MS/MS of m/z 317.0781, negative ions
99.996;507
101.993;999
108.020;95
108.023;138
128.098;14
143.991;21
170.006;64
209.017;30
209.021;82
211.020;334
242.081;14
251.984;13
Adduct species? [M-H]-. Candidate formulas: C13H16F2N2O3S (+1.3 ppm), C10H17F3N2O4S (-2.3 ppm), C11H16ClFN6S (+7.6 ppm); 74 CHNOPSFCl formulas within 10 ppm. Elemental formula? C13H16F2N2O3S. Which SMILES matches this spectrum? O=C(NCCc1cc(F)ccc1F)N1CCS(=O)(=O)CC1. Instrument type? Bruker timsTOF Pro 2. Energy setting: 40 eV. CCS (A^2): 176.6.
